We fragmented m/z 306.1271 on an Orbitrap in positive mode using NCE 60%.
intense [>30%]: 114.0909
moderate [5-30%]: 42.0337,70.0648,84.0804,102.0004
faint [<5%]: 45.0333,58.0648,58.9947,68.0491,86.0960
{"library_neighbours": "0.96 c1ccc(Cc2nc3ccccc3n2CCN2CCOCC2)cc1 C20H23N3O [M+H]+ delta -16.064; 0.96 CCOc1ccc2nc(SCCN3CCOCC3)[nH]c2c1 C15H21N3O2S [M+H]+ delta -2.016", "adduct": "[M+H]+", "formula": "C15H19N3O2S", "smiles": "Cc1ccc(-c2nnc(SCCN3CCOCC3)o2)cc1"}
